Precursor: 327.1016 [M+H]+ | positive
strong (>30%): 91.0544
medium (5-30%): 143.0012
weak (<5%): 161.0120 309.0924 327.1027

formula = C17H15ClN4O
fragments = 143.0012 C5H4ClN2O+; 91.0544 C7H7+
smiles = Cn1cc(Cl)c(C(=O)N(Cc2ccccc2)c2ccccn2)n1
name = N-benzyl-4-chloro-1-methyl-N-(2-pyridinyl)-1H-pyrazole-3-carboxamide
instrument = Orbitrap ID-X
collision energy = NCE 30%
